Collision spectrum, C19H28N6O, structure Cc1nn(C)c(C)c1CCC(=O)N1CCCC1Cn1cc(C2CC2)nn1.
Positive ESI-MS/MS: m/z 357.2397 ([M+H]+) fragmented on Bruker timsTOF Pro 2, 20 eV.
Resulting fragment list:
m=123.0923 i=0.219 (C7H11N2+)
m=165.1392 i=0.026
m=248.1763 i=1.000 (C14H22N3O+)
m=301.2029 i=0.025
m=329.2345 i=0.119
m=357.2402 i=0.597 (C19H29N6O+)
